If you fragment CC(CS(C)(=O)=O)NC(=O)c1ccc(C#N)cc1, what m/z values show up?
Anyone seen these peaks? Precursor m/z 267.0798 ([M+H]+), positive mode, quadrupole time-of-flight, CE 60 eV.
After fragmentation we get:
MAJOR (over 30%): [102.0345]
MODERATE (5 to 30%): [75.0233, 130.0411, 76.0184, 130.0295]
MINOR (up to 5%): [74.0154]
CCS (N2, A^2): 160.2
